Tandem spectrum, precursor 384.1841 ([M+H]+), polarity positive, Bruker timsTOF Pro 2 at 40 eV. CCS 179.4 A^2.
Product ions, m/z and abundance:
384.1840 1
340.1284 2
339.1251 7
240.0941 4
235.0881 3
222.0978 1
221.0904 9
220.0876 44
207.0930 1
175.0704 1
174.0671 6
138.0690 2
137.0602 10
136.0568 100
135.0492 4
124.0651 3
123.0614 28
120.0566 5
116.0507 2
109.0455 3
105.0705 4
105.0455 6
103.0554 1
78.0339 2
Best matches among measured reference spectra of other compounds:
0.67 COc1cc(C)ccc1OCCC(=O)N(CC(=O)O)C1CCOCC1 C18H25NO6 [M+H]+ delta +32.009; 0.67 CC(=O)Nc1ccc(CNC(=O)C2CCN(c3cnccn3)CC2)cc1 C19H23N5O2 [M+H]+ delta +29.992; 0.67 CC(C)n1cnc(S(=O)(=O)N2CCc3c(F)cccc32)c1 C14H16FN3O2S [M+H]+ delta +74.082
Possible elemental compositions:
C20H22FN5O2 (+2.8 ppm), C12H23F6N5O2 (+3.2 ppm), C16H25N5O6 (-9.6 ppm); 64 CHNOPSFCl formulas within 10 ppm
Neutral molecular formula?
C20H22FN5O2
Product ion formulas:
220.0876 C11H11FN3O+, 136.0568 C8H7FN+, 123.0614 C8H8F+
Predicted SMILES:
CN(C)Cc1cc(CNC(=O)CCc2nc(-c3ccccn3)no2)ccc1F
